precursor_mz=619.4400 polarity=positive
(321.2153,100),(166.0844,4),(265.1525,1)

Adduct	[2M+Na]+
Formula	C16H30N2O3
Smiles	C(C)(CC)N(CC(=O)O)CC(=O)NC1CCCC(C)C1C
Instrument	Bruker timsTOF Pro 2
Collision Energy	20/40/60 eV combined
Ccs	253.5
